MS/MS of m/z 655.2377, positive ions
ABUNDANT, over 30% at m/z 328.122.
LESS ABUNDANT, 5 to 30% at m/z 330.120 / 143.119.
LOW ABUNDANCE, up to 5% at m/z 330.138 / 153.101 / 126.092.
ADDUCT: [2M+H]+
NEUTRAL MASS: 327.1150
FORMULA: C15H19ClFN3O2
PRECURSOR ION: C30H39Cl2F2N6O4+
FRAGMENTS: 153.101 C8H13N2O+, 143.119 C7H15N2O+
SMILES: CC(=O)N1CCC(NC(=O)CNc2ccc(Cl)c(F)c2)CC1
INSTRUMENT: Bruker timsTOF Pro 2
COLLISION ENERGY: 40 eV
CCS: 238.2
